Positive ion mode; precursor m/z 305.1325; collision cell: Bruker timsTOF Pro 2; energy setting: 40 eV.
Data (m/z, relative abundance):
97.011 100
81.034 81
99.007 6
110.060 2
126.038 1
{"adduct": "[M+H]+", "neutral_mass": "304.1245", "candidate_formulas": "C16H20N2O2S (+2.2 ppm), C15H22ClFO3 (+3.5 ppm), C10H23Cl2FN4O (+6.3 ppm), C18H21ClO2 (+7.3 ppm); 42 CHNOPSFCl formulas within 10 ppm", "formula": "C16H20N2O2S", "precursor_ion": "C16H21N2O2S+", "fragments": "97.011 C5H5S+; 81.034 C5H5O+", "smiles": "N(Cc1ccco1)(Cc1cccs1)C(=O)NC1CCCC1"}
